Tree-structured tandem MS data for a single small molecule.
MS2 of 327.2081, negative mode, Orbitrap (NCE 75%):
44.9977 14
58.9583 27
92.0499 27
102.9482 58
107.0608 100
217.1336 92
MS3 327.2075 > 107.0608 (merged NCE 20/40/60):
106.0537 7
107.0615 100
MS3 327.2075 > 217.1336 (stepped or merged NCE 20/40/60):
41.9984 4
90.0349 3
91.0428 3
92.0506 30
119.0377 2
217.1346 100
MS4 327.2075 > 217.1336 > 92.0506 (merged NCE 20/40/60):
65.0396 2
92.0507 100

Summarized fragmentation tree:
C20H27N2O2- -(C14H20O2)-> C6H7N2-
C20H27N2O2- -(C7H10O)-> C13H17N2O- -(C7H11NO)-> C6H6N-
{"adduct": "[M-H]-", "formula": "C20H28N2O2", "smiles": "O=C(Nc1ccc(C(=O)N2CCCCCC2)cc1)C1CCCCC1"}
